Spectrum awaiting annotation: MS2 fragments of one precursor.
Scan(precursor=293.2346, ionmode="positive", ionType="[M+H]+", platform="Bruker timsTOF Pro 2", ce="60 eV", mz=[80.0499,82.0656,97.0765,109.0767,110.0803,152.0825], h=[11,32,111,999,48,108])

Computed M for [M+H]+: 293.2346 - 1.0073 = 292.2273
Formula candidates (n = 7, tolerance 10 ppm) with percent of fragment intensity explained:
C13H29FN4O2 -0.4 ppm, 85%
C14H33N2O2P -2.2 ppm, 8%
C15H33ClN2O -2.8 ppm, 8%
C16H28N4O +3.5 ppm, 96%
C9H25FN10 +8.7 ppm, 11%
Fragments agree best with C16H28N4O, which has 5 rings plus double bonds and a +3.5 ppm error.
Interpreting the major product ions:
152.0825 C7H10N3O+, loss of C9H19N
109.0767 C6H9N2+, loss of C10H20N2O
97.0765 C5H9N2+, loss of C11H20N2O
82.0656 C5H8N+, loss of C11H21N3O
Assign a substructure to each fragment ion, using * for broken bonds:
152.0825 *C(=O)NCc1cnn(C)c1C
109.0767 *Cc1cnn(C)c1C
97.0765 *c1cnn(C)c1C
82.0656 *C1CCCCN1*
Pretty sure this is Cc1c(CNC(=O)N2CCCCC2CC(C)C)cnn1C - formula checks out as C16H28N4O.
This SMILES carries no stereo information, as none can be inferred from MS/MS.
